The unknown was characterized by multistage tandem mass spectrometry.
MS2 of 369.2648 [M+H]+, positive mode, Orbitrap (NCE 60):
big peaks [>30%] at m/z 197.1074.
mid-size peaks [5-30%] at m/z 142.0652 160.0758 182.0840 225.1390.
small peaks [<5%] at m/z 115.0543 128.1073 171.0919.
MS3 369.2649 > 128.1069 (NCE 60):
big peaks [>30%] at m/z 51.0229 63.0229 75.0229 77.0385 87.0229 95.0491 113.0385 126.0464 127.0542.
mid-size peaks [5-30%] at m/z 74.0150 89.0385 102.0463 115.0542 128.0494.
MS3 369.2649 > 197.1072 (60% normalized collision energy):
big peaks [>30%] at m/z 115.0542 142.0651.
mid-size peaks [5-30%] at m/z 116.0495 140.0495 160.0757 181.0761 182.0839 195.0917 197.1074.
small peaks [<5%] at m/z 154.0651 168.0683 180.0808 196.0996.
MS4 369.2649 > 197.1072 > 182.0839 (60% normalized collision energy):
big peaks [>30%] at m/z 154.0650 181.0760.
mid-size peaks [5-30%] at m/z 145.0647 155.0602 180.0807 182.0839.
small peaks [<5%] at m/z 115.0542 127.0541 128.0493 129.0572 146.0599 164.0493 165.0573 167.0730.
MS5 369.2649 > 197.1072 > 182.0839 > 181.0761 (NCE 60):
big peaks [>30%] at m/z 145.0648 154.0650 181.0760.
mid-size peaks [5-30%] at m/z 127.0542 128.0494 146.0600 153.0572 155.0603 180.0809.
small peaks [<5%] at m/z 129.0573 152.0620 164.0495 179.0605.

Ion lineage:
C22H33N4O+ -(C15H19N3)-> C7H14NO+
C22H33N4O+ -(C9H20N2O)-> C13H13N2+ -(CH3)-> C12H10N2+ -(H)-> C12H9N2+
What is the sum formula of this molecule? C22H32N4O. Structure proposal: c1c(CNCC(O)CN2CCCC2)c(N2CCCCC2)nc2ccccc12.
